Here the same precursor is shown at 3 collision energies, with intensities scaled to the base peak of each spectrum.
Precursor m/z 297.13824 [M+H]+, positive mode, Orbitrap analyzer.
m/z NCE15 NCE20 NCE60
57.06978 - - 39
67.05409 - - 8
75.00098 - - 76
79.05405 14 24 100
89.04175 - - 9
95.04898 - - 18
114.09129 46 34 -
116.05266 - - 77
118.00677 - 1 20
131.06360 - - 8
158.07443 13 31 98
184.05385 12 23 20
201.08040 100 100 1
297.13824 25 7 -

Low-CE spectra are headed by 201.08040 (C7H13N4OS+); high-CE spectra are headed by 79.05405 (C6H7+).
- Determine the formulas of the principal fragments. 201.08040 C7H13N4OS+; 184.05385 C7H10N3OS+; 158.07443 C6H12N3S+; 114.09129 C6H12NO+; 95.04898 C6H7O+; 79.05405 C6H7+; 57.06978 C4H9+
- Assigned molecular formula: C13H20N4O2S
- Compound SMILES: CC(C)(C)c1nsc(NC(=O)NC2C=CC(CO)C2)n1
